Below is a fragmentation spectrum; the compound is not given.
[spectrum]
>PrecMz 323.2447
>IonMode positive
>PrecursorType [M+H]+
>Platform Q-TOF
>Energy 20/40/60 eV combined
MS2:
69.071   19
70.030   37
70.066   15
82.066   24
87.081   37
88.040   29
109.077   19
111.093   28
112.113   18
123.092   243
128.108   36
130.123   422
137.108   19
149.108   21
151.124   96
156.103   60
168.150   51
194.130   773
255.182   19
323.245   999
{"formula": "C17H30N4O2", "groups": "urea, morpholine, pyrazole", "smiles": "C1COC(C)(CC)CN1C(=O)NCCCc1c(C)nn(C)c1C"}
